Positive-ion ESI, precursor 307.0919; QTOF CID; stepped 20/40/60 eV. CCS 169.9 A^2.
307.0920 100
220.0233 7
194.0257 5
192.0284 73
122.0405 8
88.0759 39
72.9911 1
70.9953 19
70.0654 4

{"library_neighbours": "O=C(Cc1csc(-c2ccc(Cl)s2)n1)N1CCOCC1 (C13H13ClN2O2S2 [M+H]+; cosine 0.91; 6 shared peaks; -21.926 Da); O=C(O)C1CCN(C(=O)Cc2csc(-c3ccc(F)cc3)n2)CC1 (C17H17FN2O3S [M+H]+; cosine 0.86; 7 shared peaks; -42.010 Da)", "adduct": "[M+H]+", "neutral_mass": "306.0838", "formula": "C15H15FN2O2S", "smiles": "O=C(Cc1csc(-c2cccc(F)c2)n1)N1CCOCC1"}
